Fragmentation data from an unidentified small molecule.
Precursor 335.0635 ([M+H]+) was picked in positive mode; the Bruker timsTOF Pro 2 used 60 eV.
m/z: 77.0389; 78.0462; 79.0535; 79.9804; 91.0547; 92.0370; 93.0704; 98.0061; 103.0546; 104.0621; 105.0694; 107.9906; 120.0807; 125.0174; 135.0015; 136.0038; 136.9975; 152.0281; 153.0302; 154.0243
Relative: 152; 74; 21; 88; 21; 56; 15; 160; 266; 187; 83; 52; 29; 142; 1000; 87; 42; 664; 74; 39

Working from [M+H]+: M = 335.0635 - 1.0073 = 334.0562 Da.
formula_candidates=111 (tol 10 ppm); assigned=C14H14N4O2S2; error=+1.2 ppm; rdbe=10
Product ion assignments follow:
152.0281 C6H6N3S+, loss of C8H9NO2S
135.0015 C6H3N2S+, loss of C8H12N2O2S
107.9906 C5H2NS+, loss of C9H13N3O2S
104.0621 C8H8+, loss of C6H7N4O2S2
103.0546 C8H7+, loss of C6H8N4O2S2
79.9804 H2NO2S+, loss of C14H13N3S
77.0389 C6H5+, loss of C8H10N4O2S2; phenyl
Pretty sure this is CC(Nc1ncnc2ccsc12)c1cccc(S(N)(=O)=O)c1 - formula checks out as C14H14N4O2S2.
